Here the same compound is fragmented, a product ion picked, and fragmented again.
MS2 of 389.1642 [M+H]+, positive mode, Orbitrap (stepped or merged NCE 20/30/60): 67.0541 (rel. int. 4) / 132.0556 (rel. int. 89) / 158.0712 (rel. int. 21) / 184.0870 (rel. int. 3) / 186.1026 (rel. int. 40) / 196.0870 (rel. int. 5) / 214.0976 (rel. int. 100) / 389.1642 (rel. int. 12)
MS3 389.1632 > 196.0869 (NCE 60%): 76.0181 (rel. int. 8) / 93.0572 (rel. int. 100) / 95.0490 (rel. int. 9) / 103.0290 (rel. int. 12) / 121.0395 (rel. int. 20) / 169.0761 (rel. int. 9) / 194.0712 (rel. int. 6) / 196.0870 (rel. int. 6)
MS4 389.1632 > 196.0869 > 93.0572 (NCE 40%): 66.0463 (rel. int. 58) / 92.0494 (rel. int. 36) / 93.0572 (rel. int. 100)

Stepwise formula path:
C19H25N4O3S+ -(C7H15NO3S)-> C12H10N3+ -(C6H3N2)-> C6H7N+
Empirical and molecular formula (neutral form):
C19H24N4O3S
Molecular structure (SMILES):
N#Cc1ccc(N2CCC(C(=O)N(C3CC3)C3CCS(=O)(=O)C3)CC2)nc1
